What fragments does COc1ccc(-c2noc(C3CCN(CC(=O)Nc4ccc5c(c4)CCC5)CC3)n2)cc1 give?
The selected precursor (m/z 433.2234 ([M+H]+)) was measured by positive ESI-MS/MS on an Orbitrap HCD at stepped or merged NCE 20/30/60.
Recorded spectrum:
95.0726 | 3% [C6H9N+]; 96.0804 | 41% [C6H10N+]; 106.0647 | 3% [C7H8N+]; 124.0753 | 41% [C7H10NO+]; 146.0962 | 9% [C10H12N+]; 161.0708 | 94% [C9H9N2O+]; 203.1292 | 3%; 229.0976 | 20% [C13H13N2O2+]; 231.1238 | 12%; 257.1643 | 9% [C16H21N2O+]; 272.1394 | 93% [C15H18N3O2+]; 285.1598 | 75%; 314.0422 | 5%; 433.2231 | 100% [C25H29N4O3+]
